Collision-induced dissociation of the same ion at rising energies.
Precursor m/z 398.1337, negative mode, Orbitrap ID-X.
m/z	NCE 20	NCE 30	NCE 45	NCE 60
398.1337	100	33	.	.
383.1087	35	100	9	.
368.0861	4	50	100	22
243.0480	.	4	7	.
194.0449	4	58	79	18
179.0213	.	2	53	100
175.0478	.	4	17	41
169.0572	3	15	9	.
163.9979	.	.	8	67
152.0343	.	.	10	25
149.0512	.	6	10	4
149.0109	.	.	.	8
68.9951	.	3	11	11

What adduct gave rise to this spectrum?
[M-H]-
MS2 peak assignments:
383.1087 C17H16F3N3O4-, 368.0861 C16H13F3N3O4-, 194.0449 C9H8NO4-, 169.0572 C8H7F2N2-, 149.0512 C8H6FN2-, 68.9951 CF3-
Formula:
C18H20F3N3O4
Which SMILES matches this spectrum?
COc1cc(NC(=O)Cn2nc(C(F)(F)F)c3c2CCC3)cc(OC)c1OC
